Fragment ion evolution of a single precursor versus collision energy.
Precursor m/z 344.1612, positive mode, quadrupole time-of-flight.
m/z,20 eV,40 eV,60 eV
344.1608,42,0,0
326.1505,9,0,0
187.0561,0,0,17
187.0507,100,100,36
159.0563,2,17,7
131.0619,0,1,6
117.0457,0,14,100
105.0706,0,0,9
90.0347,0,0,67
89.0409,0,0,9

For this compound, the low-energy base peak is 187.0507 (C10H7N2O2+) and the high-energy base peak is 117.0457 (C7H5N2+).
Adduct: [M+H]+
Formula: C18H21N3O4
Smiles: Cc1nc(-c2cccc(C(=O)N3CCCC(CCC(=O)O)C3)c2)no1
Name: 3-{1-[3-(5-methyl-1,2,4-oxadiazol-3-yl)benzoyl]piperidin-3-yl}propanoic acid
